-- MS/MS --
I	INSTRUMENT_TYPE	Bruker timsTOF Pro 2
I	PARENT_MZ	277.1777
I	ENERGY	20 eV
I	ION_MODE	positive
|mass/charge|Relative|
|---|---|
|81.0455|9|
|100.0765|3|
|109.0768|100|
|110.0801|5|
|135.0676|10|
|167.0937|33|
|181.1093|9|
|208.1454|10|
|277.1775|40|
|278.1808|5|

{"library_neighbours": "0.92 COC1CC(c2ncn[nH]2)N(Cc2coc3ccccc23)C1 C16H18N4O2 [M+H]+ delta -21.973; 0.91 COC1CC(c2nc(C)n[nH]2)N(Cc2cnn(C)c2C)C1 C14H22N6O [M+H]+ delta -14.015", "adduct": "[M+H]+", "formula": "C13H20N6O", "fragments": "208.1454 C11H18N3O+; 181.1093 C8H13N4O+; 167.0937 C7H11N4O+; 135.0676 C6H7N4+; 109.0768 C6H9N2+; 81.0455 C4H5N2+", "smiles": "[nH]1ncnc1C1CC(OC)CN1Cc1ccnn1CC"}
